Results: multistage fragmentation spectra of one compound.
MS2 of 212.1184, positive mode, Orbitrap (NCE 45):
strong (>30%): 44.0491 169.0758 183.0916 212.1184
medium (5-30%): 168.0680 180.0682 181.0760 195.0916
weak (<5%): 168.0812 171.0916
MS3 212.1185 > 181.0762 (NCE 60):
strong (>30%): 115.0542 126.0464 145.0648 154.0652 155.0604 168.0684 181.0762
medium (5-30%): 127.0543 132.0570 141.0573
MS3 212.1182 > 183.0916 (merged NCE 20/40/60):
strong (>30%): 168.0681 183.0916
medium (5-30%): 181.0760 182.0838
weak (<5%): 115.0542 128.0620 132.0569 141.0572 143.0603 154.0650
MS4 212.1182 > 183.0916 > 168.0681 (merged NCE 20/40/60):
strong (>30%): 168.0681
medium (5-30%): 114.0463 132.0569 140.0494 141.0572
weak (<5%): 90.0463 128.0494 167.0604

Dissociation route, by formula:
C13H14N3+ -(CH5N)-> C12H9N2+
C13H14N3+ -(CH3N)-> C12H11N2+ -(CH3)-> C11H8N2+
1. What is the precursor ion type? [M+H]+
2. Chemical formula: C13H13N3
3. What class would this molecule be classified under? Organoheterocyclic compounds > Benzazepines
4. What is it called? Varenicline
5. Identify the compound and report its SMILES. c12cc3c(cc1nccn2)C1CNCC3C1
